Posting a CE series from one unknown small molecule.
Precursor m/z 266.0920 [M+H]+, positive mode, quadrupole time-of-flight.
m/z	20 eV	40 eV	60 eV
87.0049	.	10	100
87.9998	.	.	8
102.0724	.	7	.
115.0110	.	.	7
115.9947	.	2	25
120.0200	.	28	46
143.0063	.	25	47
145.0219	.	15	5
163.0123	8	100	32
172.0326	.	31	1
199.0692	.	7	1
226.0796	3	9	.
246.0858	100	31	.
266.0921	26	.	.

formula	C10H11F4N3O
smiles	O=C(c1[nH]ncc1C(F)(F)F)N1CCC(F)CC1
name	4-fluoro-1-[4-(trifluoromethyl)-1H-pyrazole-5-carbonyl]piperidine
